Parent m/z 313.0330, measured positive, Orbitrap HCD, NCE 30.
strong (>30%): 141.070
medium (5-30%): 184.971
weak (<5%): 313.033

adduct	[M+H]+
formula	C16H13BrN2
fragments	184.971 C6H6BrN2+, 141.070 C11H9+
smiles	Brc1ccc(NCc2cccc3ccccc23)nc1
name	N-(5-bromo-2-pyridinyl)-N-(1-naphthylmethyl)amine
